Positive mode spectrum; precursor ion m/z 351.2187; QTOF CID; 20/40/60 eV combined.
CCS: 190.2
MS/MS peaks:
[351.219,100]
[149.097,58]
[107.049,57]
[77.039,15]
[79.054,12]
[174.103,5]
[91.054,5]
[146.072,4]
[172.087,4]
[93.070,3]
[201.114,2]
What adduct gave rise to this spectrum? [M+H]+. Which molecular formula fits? C21H26N4O. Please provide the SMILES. CCCOc1cccc(CN2CCCC(c3nnc4ccccn34)C2)c1.
